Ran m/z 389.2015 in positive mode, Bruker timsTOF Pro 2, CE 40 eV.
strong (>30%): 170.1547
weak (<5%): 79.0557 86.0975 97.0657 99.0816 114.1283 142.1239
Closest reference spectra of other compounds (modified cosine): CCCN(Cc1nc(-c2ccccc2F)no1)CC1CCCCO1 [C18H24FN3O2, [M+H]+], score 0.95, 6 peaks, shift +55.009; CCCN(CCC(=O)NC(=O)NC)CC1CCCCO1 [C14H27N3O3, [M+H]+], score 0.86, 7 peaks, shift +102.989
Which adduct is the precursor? [M+H]+
Mass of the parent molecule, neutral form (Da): 388.1933
Suggest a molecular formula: C20H28N4O2S
What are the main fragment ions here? 170.1547 C10H20NO+, 86.0975 C5H12N+
Which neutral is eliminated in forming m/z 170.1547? C10H9N3OS
Rings/DBs: 9
What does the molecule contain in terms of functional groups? amide, tertiary amine, benzene ring
Which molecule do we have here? N-(4-methylphenyl)-5-({[(oxan-2-yl)methyl](propyl)amino}methyl)-1,3,4-thiadiazole-2-carboxamide
Please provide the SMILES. CCCN(Cc1nnc(C(=O)Nc2ccc(C)cc2)s1)CC1CCCCO1
